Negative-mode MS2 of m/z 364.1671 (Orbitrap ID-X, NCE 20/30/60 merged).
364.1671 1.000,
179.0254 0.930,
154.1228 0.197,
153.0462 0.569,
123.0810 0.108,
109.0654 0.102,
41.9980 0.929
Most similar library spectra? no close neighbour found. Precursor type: [M-H]-. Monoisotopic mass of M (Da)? 365.1751. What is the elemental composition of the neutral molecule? C18H24FN3O4. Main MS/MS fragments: 123.0810 C8H11O-, 109.0654 C7H9O-, 41.9980 CNO-. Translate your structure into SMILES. NC(=O)c1cc(NC(=O)N2CCOCC2C2CCCCC2O)ccc1F.
